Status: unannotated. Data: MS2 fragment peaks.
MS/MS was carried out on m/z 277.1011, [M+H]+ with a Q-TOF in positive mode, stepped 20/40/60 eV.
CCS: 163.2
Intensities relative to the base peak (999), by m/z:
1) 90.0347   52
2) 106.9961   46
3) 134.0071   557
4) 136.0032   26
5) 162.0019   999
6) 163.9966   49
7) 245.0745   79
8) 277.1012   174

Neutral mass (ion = [M+H]+): 277.1011 - 1.0073 = 276.0938 Da.
Accurate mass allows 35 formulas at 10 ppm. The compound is C14H16N2O2S (+2.1 ppm, 8 rings plus double bonds).
How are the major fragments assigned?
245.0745 C13H13N2OS+, loss of methanol (CH4O)
162.0019 C8H4NOS+, loss of C6H13NO
134.0071 C7H4NS+, loss of C7H13NO2
90.0347 C6H4N+, loss of C8H13NO2S
Assigned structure COC1CCN(C(=O)c2ccc3ncsc3c2)CC1; molecular formula C14H16N2O2S.
